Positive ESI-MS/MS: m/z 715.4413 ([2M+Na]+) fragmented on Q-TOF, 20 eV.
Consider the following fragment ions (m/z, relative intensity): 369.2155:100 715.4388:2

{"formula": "C20H30N2O3"}
